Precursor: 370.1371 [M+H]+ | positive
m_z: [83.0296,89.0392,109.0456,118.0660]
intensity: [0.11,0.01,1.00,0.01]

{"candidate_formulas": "C12H24FN5O3S2 (-1.7 ppm), C20H17F2N3O2 (+2.5 ppm), C10H21F2N9S2 (-8.4 ppm); 96 CHNOPSFCl formulas within 10 ppm", "formula": "C20H17F2N3O2", "rdbe": "13", "smiles": "C(c1ccc(F)cc1)N1CC2=C(C1=O)C(c1ccc(F)cc1)NC(=O)N2C", "instrument": "Bruker timsTOF Pro 2", "collision_energy": "60 eV", "ccs": "185.3"}
